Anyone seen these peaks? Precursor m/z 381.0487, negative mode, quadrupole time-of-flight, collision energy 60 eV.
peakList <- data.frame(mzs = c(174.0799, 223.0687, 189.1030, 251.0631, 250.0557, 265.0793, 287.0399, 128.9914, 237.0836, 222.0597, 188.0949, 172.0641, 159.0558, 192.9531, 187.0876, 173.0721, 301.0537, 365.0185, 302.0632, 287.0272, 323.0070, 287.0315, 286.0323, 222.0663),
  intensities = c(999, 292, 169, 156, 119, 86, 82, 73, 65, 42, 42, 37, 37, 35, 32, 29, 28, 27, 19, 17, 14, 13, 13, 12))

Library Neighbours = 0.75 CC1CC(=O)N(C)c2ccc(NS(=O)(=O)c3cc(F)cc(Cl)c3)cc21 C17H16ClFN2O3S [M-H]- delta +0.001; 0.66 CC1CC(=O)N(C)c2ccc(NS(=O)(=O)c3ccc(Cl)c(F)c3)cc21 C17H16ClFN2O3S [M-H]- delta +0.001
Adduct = [M-H]-
Candidate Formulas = C13H17F2N2O5PS (-1.1 ppm), C17H16ClFN2O3S (+1.5 ppm), C13H6F4N8O2 (+2.6 ppm), C17H10N4O7 (+2.7 ppm); 205 CHNOPSFCl formulas within 10 ppm
Formula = C17H16ClFN2O3S
Precursor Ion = C17H15ClFN2O3S-
Fragments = 192.9531 C6H3ClFO2S-, 189.1030 C11H13N2O-, 188.0949 C11H12N2O-, 187.0876 C11H11N2O-, 174.0799 C10H10N2O-, 172.0641 C10H8N2O-, 159.0558 C9H7N2O-, 128.9914 C6H3ClF-
Smiles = CC1CC(=O)N(C)c2ccc(NS(=O)(=O)c3cc(F)ccc3Cl)cc21
